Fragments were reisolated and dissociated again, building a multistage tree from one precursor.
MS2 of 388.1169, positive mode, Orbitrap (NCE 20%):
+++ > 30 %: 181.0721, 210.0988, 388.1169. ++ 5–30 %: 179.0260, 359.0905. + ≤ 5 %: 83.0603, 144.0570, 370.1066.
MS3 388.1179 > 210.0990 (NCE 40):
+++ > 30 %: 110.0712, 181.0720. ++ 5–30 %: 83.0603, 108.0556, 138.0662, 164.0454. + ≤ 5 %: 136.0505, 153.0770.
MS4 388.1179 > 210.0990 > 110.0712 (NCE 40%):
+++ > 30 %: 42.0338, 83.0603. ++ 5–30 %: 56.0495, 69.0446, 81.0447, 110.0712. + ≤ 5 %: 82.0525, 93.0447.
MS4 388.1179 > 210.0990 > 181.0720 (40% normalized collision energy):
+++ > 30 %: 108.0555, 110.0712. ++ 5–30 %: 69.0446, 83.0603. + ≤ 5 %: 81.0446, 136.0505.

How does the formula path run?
C18H19ClN5O3+ -(C10H7ClO)-> C8H12N5O2+ -(C3H4N2O2)-> C5H8N3+
C18H19ClN5O3+ -(C10H7ClO)-> C8H12N5O2+ -(CH3N)-> C7H9N4O2+
Adduct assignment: [M+H]+
Which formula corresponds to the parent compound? C18H18ClN5O3
Q: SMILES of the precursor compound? Cn1ccnc1C1(CNC(=O)C2CC2c2ccc(Cl)cc2)NC(=O)NC1=O
